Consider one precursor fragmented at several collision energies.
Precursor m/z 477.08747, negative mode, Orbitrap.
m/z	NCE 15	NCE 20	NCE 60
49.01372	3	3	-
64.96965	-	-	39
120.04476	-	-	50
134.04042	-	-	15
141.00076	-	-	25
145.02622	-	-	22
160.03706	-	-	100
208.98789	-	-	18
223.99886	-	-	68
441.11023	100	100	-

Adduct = [M+Cl]-
Fragments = 441.11023 C20H20F3N2O4S-; 64.96965 HO2S-
Formula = C20H21F3N2O4S
Smiles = CCOc1ccc(N2CC(CNS(=O)(=O)c3ccccc3C(F)(F)F)CC2=O)cc1
